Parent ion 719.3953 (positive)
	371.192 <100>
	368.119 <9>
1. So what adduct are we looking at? [2M+Na]+
2. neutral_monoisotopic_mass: 348.2025
3. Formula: C17H27F3N2O2
4. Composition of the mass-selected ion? C34H54F6N4NaO4+
5. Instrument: Bruker timsTOF Pro 2
6. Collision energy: stepped 20/40/60 eV
7. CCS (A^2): 252.3
